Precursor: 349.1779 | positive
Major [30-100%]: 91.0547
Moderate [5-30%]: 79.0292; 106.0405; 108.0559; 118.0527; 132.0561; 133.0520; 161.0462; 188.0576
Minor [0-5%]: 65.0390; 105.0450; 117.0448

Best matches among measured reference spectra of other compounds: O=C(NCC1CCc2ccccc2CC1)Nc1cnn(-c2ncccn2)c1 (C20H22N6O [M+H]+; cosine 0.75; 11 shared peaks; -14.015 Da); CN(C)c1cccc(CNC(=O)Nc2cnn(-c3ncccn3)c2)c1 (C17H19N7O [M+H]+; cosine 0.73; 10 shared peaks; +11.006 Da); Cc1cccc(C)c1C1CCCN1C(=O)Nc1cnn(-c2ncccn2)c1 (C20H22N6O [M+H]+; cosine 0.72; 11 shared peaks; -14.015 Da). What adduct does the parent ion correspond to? [M+H]+. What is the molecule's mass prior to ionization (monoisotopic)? 348.1699. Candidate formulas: C19H20N6O (+2.2 ppm), C9H26FN6O5P (+5.7 ppm), C16H30ClN2O2P (-7.8 ppm), C12H27ClF2N4O3 (-9.6 ppm); 54 CHNOPSFCl formulas within 10 ppm. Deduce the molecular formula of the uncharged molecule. C19H20N6O. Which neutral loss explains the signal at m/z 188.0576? C11H15N. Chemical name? 1-[cyclobutyl(phenyl)methyl]-3-[1-(pyrimidin-2-yl)-1H-pyrazol-4-yl]urea. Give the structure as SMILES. c1(-n2cc(NC(=O)NC(c3ccccc3)C3CCC3)cn2)ncccn1. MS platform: Bruker timsTOF Pro 2. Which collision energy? 60 eV. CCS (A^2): 188.5.
